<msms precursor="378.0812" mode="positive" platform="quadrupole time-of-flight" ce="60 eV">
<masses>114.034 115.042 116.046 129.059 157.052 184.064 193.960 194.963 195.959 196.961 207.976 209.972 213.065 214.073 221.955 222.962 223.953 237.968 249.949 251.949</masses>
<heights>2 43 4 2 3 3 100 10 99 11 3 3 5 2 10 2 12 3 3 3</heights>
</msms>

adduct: [M+H]+
neutral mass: 377.0739
precursor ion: C17H21BrN3O2+
formula: C17H20BrN3O2
rdbe: 9
smiles: c1ccc(Br)c2[nH]c(=O)cc(C(=O)N3CCCC(C(C)N)C3)c12
